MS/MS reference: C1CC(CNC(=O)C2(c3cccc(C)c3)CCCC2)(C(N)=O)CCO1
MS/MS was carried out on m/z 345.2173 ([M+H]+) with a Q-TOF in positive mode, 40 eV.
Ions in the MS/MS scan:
67.0543:51[C5H7+] 97.0654:30[C6H9O+] 105.0702:619[C8H9+] 159.1175:999[C12H15+]
